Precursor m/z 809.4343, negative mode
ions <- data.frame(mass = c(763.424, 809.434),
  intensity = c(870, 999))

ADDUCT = [M+HCOO]-
FORMULA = C41H64O13
CLASS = Lipids and lipid-like molecules > Steroids and steroid derivatives > Steroid lactones
NP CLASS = Terpenoids > Steroids > Cardenolides
GROUPS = lactone; alcohol; glycoside; steroid-type tetracycle
NAME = digitoxin
SMILES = CC1OC(OC2C(O)CC(OC3C(O)CC(OC4CCC5(C)C(CCC6C5CCC5(C)C(C7=CC(=O)OC7)CCC65O)C4)OC3C)OC2C)CC(O)C1O
MAIN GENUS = Digitalis
INSTRUMENT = Orbitrap ID-X
COLLISION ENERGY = NCE 20
